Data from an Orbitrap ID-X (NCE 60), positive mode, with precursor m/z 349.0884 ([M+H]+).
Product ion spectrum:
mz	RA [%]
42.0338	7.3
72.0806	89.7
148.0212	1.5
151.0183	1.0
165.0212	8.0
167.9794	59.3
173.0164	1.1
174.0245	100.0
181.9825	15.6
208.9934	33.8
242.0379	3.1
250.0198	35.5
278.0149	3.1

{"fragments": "250.0198 C11H9ClN3S+, 72.0806 C4H10N+, 42.0338 C2H4N+", "formula": "C16H17ClN4OS", "rdbe": "10", "smiles": "Cc1nc2sc(C(c3ccccc3Cl)N3CCCC3)c(O)n2n1"}
